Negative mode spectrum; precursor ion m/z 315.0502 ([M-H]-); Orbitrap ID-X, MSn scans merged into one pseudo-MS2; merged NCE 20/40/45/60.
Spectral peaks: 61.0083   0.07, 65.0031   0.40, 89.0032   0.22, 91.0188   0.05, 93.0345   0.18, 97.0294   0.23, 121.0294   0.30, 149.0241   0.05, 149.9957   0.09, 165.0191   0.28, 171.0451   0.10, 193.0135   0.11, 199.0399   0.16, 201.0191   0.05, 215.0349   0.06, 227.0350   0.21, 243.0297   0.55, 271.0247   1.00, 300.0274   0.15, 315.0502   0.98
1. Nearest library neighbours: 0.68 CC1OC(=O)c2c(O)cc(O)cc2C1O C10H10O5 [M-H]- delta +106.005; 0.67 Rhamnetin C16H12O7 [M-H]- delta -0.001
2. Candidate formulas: C9H15ClF2N4O2S (+0.8 ppm), C11H19Cl2FN2OS (-1.4 ppm), C15H15F3S2 (+2.4 ppm), C16H12O7 (-2.6 ppm), C9H17O10P (+4.9 ppm); 42 CHNOPSFCl formulas within 5 ppm
3. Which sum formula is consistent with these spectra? C16H12O7
4. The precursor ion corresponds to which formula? C16H11O7-
5. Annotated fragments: 300.0274 C15H8O7-, 271.0247 C14H7O6-, 165.0191 C8H5O4-, 93.0345 C6H5O-, 89.0032 C6HO-
6. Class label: Phenylpropanoids and polyketides > Flavonoids
7. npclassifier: Shikimates and Phenylpropanoids; Flavonoids
8. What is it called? Azaleatin
9. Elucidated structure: COc1cc(O)cc2oc(-c3ccc(O)c(O)c3)c(O)c(=O)c12
10. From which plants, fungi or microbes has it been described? Rhododendron luteum, Rhododendron dauricum, Carya illinoinensis and others
